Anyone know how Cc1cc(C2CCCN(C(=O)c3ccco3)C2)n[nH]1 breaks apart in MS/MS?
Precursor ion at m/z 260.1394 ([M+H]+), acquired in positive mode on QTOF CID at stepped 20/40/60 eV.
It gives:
m/z (Th)	Abund	assignment
83.060	3	C4H7N2+
93.058	3	C6H7N+
94.065	3	C6H8N+
95.013	100	C5H3O2+
95.061	31	C5H7N2+
108.081	2	C7H10N+
109.077	2	C6H9N2+
121.077	5	C7H9N2+
133.076	3	C8H9N2+
135.092	3	C8H11N2+
147.092	7	C9H11N2+
149.108	23	C9H13N2+
175.087	9	C10H11N2O+
192.114	93	C10H14N3O+
260.140	67	C14H18N3O2+
Collision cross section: 157.7
